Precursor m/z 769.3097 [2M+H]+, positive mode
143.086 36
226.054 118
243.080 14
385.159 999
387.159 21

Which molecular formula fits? C21H24N2O3S. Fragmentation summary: 226.054 C10H12NO3S+, 143.086 C11H11+. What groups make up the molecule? amide, sulfonamide, benzene ring, piperidine. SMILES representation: CCNS(=O)(=O)c1ccc(C)c(C(=O)N2CC3CCC2c2ccccc23)c1. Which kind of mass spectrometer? Bruker timsTOF Pro 2. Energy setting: 40 eV. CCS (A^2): 264.6.
